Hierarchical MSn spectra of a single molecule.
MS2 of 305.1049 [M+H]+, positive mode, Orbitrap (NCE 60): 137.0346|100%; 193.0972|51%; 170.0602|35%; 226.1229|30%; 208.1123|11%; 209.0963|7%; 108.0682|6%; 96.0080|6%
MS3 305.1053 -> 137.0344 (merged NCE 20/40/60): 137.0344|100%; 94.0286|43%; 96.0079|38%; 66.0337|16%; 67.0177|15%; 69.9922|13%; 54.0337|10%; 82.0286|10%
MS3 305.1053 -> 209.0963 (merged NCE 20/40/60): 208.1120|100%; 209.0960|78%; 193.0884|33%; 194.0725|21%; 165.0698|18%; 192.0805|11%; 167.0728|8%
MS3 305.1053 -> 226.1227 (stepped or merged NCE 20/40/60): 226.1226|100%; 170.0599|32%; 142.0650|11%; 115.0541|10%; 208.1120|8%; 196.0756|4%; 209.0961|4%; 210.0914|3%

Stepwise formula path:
C16H18ClN2O2+ -(C10H13Cl)-> C6H5N2O2+
C16H18ClN2O2+ -(CH5ClN2O)-> C15H13O+
C16H18ClN2O2+ -(CH2ClNO)-> C15H16NO+
Elemental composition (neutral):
C16H17ClN2O2
Structure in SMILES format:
CC1(C)CC(=O)C2=C(C1)NC(=O)NC2c1ccccc1Cl
